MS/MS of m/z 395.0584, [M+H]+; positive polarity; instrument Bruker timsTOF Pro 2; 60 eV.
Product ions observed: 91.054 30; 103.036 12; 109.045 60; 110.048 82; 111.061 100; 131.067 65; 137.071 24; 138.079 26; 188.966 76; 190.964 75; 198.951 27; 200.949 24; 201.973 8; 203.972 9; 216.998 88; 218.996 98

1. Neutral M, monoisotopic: 394.0504
2. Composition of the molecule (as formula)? C15H18BrF3N2O2
3. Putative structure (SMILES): CCn1cc(Br)c(=O)c(NC(=O)C2CCCCC2C(F)(F)F)c1
